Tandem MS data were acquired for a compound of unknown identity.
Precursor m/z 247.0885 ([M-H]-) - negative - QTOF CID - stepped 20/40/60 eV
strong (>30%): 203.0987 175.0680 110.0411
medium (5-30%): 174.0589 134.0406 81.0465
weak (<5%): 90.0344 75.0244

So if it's [M-H]-, the molecule itself is 247.0885 + 1.0073 = 248.0958 Da.
Of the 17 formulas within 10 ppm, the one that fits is C13H13FN2O2 (-1.3 ppm, RDBE 8).
Working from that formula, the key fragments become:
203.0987 C12H12FN2-, loss of carbon dioxide (CO2)
175.0680 C10H8FN2-, loss of C3H4O2
90.0344 C6H4N-, loss of C7H8FNO2
75.0244 C6H3-, loss of C7H9FN2O2
Here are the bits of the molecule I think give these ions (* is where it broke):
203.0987 *c1cnn(-c2cccc(F)c2)c1CCC
175.0680 *Cc1c(*)cnn1-c1cccc(F)c1
75.0244 *c1cccc(*)c1
Verdict: CCCc1c(C(=O)O)cnn1-c1cccc(F)c1 (formula C13H13FN2O2).
